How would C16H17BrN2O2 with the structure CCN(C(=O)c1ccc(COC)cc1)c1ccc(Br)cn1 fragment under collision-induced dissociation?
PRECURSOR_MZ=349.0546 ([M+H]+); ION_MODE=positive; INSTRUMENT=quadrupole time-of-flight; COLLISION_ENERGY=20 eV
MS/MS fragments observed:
high (above 30% of base peak): [149.0606 176.1078 349.0554]
mid (5-30%): [148.0767]
low (below 5%): [226.9819]
CCS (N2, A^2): 176.6
